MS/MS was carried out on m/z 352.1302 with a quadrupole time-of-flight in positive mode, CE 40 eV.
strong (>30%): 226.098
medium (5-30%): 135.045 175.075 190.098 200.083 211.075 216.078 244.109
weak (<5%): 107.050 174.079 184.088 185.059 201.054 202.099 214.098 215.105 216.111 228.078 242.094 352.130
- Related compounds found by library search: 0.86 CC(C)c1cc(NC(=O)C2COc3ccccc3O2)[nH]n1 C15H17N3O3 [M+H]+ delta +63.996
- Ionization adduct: [M+H]+
- Candidate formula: C19H17N3O4
- Can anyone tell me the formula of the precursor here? C19H18N3O4+
- Key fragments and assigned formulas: 244.109 C13H14N3O2+, 226.098 C13H12N3O+, 200.083 C11H10N3O+, 190.098 C10H12N3O+, 135.045 C8H7O2+
- Note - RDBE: 13
- 2D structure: COc1ccccc1-c1cc(NC(=O)C2COc3ccccc3O2)[nH]n1
- So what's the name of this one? N-[3-(2-methoxyphenyl)-1H-pyrazol-5-yl]-2,3-dihydro-1,4-benzodioxine-2-carboxamide
